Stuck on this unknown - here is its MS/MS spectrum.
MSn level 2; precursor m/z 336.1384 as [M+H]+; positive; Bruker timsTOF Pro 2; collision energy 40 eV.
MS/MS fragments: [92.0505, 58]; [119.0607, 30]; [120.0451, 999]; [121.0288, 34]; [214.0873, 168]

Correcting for [M+H]+, the parent compound comes out at 336.1384 - 1.0073 = 335.1311 Da.
Formula: C16H21N3O3S, +2.3 ppm, RDBE 8 (one of 60 candidates at 10 ppm).
The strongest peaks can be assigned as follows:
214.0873 C13H12NO2+, loss of C3H10N2OS
120.0451 C7H6NO+, loss of C9H16N2O2S
92.0505 C6H6N+, loss of C10H16N2O3S
Cleaved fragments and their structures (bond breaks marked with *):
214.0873 *C(=O)c1ccc(NC(=O)CCCC#C)cc1
92.0505 *Nc1ccc(*)cc1
Best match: N-[(dimethylamino)(methyl)oxo-lambda6-sulfanylidene]-4-(hex-5-ynamido)benzamide (C16H21N3O3S), SMILES C#CCCCC(=O)Nc1ccc(C(=O)N=S(C)(=O)N(C)C)cc1
